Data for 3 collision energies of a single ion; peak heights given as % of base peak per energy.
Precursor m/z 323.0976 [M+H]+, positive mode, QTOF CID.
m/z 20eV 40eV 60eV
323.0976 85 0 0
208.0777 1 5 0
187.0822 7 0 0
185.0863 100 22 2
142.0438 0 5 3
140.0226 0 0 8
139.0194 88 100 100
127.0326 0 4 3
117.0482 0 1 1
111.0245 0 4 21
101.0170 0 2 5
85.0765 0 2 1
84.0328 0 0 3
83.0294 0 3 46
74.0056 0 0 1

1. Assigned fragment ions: 139.0194 C7H4FO2+, 111.0245 C6H4FO+, 83.0294 C5H4F+
2. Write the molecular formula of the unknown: C14H15FN4O2S
3. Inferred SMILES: Cc1nsc(N2CCN(C(=O)c3ccc(O)cc3F)CC2)n1
